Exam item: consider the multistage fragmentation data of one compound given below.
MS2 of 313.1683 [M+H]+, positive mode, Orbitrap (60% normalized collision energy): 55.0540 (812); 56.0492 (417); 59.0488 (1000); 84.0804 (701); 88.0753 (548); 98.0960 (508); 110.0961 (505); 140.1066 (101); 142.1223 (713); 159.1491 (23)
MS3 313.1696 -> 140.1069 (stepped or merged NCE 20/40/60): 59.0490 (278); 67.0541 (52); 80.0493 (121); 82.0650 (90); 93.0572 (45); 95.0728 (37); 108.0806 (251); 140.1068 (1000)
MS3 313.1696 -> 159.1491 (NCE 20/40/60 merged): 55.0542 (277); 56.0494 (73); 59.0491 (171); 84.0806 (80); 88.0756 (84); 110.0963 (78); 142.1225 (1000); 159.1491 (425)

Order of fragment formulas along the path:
C14H25N4O2S+ -(C6H11N3OS)-> C8H14NO+
C14H25N4O2S+ -(C6H6N2OS)-> C8H19N2O+
So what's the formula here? C14H24N4O2S
Inferred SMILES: CCCc1nnsc1C(=O)NC1CCN(CCOC)CC1
